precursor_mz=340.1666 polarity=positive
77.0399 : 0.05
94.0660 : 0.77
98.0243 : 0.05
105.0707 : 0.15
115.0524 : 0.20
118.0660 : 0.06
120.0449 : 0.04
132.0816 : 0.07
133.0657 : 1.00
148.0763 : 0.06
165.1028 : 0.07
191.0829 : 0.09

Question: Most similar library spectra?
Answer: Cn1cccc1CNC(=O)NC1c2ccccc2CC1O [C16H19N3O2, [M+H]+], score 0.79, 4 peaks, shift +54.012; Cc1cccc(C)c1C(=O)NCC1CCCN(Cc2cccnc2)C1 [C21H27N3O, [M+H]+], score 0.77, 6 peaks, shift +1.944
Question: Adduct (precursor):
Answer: [M+H]+
Question: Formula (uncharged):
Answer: C19H21N3O3
Question: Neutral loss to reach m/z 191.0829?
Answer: C9H11NO
Question: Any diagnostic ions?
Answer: 77.0399 = phenyl
Question: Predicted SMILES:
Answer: N(CCC(=O)Nc1ccccc1)C(=O)NC1c2ccccc2CC1O
Question: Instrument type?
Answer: Bruker timsTOF Pro 2
Question: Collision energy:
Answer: 40 eV
